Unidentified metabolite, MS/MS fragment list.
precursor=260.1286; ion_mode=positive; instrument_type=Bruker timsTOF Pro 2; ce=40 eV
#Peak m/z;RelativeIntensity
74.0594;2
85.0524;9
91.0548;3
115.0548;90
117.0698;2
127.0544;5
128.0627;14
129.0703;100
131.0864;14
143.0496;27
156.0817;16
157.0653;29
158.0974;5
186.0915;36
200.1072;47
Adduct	[M+H]+
Neutral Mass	259.1208
Precursor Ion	C15H18NO3+
Fragments	200.1072 C13H14NO+; 186.0915 C12H12NO+; 157.0653 C11H9O+; 156.0817 C11H10N+; 143.0496 C10H7O+; 129.0703 C10H9+; 128.0627 C10H8+; 115.0548 C9H7+
Formula	C15H17NO3
Rdbe	8
Smiles	C1C(=O)N(CCOC)C(=O)C12CCc1ccccc12
